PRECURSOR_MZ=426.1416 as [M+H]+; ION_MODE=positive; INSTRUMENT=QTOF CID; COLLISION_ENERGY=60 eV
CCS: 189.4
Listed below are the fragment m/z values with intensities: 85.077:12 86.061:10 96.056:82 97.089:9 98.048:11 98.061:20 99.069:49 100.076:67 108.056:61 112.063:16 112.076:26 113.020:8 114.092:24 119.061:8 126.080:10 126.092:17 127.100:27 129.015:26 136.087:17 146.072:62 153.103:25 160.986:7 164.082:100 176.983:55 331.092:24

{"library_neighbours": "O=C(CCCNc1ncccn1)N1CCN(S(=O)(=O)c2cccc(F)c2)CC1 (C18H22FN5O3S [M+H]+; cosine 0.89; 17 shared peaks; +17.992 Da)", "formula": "C18H21F2N5O3S", "smiles": "O=C(CCCNc1ncccn1)N1CCN(S(=O)(=O)c2ccc(F)cc2F)CC1"}
